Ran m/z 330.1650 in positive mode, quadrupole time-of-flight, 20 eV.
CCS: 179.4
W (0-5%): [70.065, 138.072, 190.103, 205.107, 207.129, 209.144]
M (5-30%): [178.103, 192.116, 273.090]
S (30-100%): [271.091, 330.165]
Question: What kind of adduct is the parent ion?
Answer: [M+H]+
Question: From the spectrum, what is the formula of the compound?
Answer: C15H24FN3O2S
Question: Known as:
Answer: {[1-(4-fluoro-2-methylphenyl)piperidin-3-yl]sulfamoyl}(propan-2-yl)amine
Question: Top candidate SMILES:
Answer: Cc1cc(F)ccc1N1CCCC(NS(=O)(=O)NC(C)C)C1
